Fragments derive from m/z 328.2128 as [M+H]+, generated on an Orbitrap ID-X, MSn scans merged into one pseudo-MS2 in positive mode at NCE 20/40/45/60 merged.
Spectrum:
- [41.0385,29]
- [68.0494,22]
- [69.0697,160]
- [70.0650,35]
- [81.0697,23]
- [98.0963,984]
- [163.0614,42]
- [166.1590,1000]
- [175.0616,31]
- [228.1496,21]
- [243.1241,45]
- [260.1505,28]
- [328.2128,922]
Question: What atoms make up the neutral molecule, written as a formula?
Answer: C18H25N5O
Question: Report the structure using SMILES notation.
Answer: O=c1ccc(-n2cccn2)nn1CC1CCN(C2CCCC2)CC1
